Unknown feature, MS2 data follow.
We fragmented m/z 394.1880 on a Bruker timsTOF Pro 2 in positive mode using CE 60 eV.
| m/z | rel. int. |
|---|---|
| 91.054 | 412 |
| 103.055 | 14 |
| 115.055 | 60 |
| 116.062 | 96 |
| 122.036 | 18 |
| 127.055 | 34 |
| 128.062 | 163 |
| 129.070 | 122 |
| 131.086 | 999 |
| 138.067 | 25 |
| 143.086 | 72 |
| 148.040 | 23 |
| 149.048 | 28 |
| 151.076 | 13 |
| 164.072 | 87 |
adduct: [M+H]+
neutral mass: 393.1801
precursor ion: C21H24N5O3+
fragments: 131.086 C10H11+, 129.070 C10H9+, 128.062 C10H8+, 127.055 C10H7+, 116.062 C9H8+, 115.055 C9H7+, 91.054 C7H7+
diagnostic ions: 91.054 = benzyl/tropylium
formula: C21H23N5O3
rdbe: 13
groups: amide; methoxy; benzene ring
smiles: COc1ccc(-c2nnn(CC(=O)NC3CCCc4ccccc43)n2)cc1OC
